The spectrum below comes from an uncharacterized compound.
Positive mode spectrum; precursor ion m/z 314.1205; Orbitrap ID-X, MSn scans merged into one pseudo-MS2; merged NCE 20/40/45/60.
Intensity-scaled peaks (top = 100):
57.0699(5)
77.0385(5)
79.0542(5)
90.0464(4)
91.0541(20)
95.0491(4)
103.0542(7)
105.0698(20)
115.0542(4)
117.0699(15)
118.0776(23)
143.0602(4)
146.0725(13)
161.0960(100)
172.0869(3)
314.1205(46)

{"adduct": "[M+H]+", "formula": "C18H19NO2S", "smiles": "c1cc(C(C)(C)C)ccc1-c1nc2sc(C)c(C)c2c(=O)o1"}
